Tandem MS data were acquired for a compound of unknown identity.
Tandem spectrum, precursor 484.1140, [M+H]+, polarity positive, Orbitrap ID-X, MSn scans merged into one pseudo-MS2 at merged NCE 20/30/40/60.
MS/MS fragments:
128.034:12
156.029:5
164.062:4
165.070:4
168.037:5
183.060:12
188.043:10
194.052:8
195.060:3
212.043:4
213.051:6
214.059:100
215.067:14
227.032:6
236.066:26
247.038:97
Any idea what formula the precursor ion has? C24H20F2N3O4S+. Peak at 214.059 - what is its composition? C14H8F2+. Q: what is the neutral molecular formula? C24H19F2N3O4S. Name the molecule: Baloxavir. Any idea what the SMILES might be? c1(F)ccc2c(c1F)CSc1ccccc1C2N1C2COCCN2C(=O)c2c(O)c(=O)ccn21.
